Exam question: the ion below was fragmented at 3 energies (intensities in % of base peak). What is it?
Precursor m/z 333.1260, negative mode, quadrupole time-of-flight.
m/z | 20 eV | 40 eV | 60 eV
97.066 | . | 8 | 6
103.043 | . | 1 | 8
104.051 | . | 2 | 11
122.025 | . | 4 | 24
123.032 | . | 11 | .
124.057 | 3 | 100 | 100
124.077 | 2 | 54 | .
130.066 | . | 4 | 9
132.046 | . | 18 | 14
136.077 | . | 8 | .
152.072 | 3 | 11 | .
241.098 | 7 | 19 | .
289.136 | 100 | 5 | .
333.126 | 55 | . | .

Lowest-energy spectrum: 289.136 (C16H18FN2O2-) on top. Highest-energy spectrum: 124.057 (C7H7FN-) on top.
adduct: [M-H]-
fragments: 289.136 C16H18FN2O2-; 241.098 C14H13N2O2-; 152.072 C8H10NO2-; 132.046 C8H6NO-; 124.077 C7H10NO-; 124.057 C7H7FN-; 123.032 C6H5NO2-; 122.025 C6H4NO2-
formula: C17H19FN2O4
smiles: Cc1ccc(F)c(N2CCCC(NC(=O)C3(C(=O)O)CC3)C2=O)c1
